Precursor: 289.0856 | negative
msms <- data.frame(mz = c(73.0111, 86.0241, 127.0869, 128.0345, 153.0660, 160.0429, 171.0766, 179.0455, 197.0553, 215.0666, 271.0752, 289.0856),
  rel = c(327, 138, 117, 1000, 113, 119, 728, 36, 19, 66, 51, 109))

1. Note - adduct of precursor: [M-H]-
2. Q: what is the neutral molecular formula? C11H18N2O5S
3. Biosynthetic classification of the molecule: Amino acids and Peptides > Small peptides
4. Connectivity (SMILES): C=CCSCC(NC(=O)CCC(N)C(=O)O)C(=O)O
5. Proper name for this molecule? gamma-Glutamyl-S-allylcysteine
6. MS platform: Orbitrap ID-X
7. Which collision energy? NCE 20%
